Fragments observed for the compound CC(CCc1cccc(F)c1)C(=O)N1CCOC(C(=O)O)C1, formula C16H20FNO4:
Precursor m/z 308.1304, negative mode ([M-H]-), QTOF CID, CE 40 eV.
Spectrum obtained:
+++, > 30 %: 130.051 [C5H8NO3-]. ++, 5–30 %: 109.044 [C7H6F-], 114.056 [C5H8NO2-], 116.072 [C5H10NO2-], 195.084. +, ≤ 5 %: 308.134.
CCS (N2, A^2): 171.9
